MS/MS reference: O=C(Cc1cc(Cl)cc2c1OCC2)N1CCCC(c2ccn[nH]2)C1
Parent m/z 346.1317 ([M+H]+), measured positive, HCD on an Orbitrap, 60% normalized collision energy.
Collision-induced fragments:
70.0649 535
81.0445 137
83.0601 483
123.0914 392
135.0915 217
139.0307 386
152.1180 792
167.0257 999
